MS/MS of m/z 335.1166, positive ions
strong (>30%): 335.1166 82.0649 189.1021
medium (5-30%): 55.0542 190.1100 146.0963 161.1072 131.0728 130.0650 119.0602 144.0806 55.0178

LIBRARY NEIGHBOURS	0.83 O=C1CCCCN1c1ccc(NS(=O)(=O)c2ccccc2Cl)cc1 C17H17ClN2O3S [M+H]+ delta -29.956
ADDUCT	[M+H]+
FORMULA	C15H18N4O3S
FRAGMENTS	189.1021 C11H13N2O+, 82.0649 C5H8N+, 55.0542 C4H7+
RDBE	9
SMILES	Cn1cc(S(=O)(=O)Nc2ccc(N3CCCCC3=O)cc2)cn1
INSTRUMENT	Orbitrap ID-X, MSn scans merged into one pseudo-MS2
COLLISION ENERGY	NCE 20/40/45/60 merged
